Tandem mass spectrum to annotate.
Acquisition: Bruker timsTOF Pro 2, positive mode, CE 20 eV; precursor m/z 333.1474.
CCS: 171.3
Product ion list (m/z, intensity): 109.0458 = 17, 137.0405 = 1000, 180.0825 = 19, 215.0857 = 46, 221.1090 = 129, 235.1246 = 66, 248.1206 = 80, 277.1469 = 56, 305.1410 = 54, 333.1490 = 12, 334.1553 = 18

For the [M+H]+ case the neutral comes to 333.1474 - 1.0073 = 332.1401 Da.
Got 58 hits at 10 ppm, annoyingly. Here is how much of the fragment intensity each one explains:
C15H17FN6O2 +1.3 ppm, 99%
C12H18F2N6O3 -2.2 ppm, 99%
C13H22FN4O3P -3.7 ppm, 99%
C18H16N6O +4.7 ppm, 98%
C9H19F3N6O4 -5.6 ppm, 99%
The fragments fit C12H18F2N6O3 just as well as C15H17FN6O2, but the true formula is C15H17FN6O2 (+1.3 ppm, RDBE 10).
Breaking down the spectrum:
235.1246 C13H16FN2O+, loss of C2H2N4O
221.1090 C12H14FN2O+, loss of C3H4N4O
137.0405 C8H6FO+, loss of C7H12N6O
Final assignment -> 1-[4-(2-fluoro-3-methylbenzoyl)piperazin-1-yl]-2-(1H-1,2,3,4-tetrazol-1-yl)ethan-1-one, C15H17FN6O2, Cc1cccc(C(=O)N2CCN(C(=O)Cn3cnnn3)CC2)c1F
